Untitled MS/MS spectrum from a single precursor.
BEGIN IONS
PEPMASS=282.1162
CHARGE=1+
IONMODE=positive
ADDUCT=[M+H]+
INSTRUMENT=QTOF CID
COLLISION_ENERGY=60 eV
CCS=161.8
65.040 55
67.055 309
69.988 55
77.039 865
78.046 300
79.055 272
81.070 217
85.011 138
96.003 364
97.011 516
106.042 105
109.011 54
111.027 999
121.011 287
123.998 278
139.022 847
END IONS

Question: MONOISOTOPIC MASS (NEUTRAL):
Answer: 281.1086
Question: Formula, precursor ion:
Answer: C14H20NO3S+
Question: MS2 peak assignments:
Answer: 139.022 C7H7OS+, 111.027 C6H7S+, 97.011 C5H5S+, 96.003 C5H4S+, 77.039 C6H5+
Question: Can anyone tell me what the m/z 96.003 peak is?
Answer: C5H4S+
Question: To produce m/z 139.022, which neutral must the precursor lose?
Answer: C7H13NO2
Question: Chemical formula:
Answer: C14H19NO3S
Question: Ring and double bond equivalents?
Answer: 6
Question: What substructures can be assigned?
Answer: carboxylic acid, amide, thiophene
Question: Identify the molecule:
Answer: 2-(3-ethylthiophene-2-amido)cyclohexane-1-carboxylic acid
Question: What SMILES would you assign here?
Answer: CCc1ccsc1C(=O)NC1CCCCC1C(=O)O
